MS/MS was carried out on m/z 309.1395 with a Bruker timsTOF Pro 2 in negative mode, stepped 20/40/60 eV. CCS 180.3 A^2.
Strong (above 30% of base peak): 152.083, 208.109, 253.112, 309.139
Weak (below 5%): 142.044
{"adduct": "[M-H]-", "neutral_mass": "310.1463", "precursor_ion": "C14H21N4O2S-", "fragments": "253.112 C11H17N4OS-, 142.044 C5H8N3S-", "formula": "C14H22N4O2S", "rdbe": "6", "groups": "amide; piperidine", "smiles": "O=C(CC)N1CCCCC1C(=O)Nc1nnc(C(C)C)s1"}
